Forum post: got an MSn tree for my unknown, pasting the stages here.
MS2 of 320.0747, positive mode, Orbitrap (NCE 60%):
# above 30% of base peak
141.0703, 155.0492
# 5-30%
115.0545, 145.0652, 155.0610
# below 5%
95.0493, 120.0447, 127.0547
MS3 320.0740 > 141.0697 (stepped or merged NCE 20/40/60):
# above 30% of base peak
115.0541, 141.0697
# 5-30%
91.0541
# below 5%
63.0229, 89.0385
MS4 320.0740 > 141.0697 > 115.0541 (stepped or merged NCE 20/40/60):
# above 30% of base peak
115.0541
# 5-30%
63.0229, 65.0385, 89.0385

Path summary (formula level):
C19H14NO2S+ -(C8H5NO2S)-> C11H9+ -(C2H2)-> C9H7+
Question: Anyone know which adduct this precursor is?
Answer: [M+H]+
Question: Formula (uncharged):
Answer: C19H13NO2S
Question: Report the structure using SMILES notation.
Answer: O=C(CSc1nc2ccccc2o1)c1ccc2ccccc2c1
